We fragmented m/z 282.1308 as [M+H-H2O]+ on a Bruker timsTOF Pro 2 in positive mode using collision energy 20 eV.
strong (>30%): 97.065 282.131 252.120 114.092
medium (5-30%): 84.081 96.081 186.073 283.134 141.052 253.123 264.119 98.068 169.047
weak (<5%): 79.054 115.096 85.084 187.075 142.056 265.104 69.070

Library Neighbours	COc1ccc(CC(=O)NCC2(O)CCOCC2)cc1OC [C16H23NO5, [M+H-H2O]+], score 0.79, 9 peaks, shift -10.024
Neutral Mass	299.1333
Formula	C15H19F2NO3
Smiles	O=C(CCc1cc(F)ccc1F)NCC1(O)CCOCC1
